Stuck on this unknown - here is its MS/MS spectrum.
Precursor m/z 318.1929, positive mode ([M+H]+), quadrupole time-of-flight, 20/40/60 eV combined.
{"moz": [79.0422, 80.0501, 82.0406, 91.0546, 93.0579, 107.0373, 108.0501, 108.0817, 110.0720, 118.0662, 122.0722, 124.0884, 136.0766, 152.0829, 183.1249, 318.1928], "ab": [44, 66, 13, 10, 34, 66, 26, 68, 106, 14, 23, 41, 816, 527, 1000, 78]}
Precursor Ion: C16H24N5O2+
Formula: C16H23N5O2
Smiles: CCCc1[nH]ccc1C(=O)N(C)CC1OCCC1c1ncn[nH]1
Name: N-methyl-2-propyl-N-{[(2S,3S)-3-(1H-1,2,4-triazol-5-yl)oxolan-2-yl]methyl}-1H-pyrrole-3-carboxamide
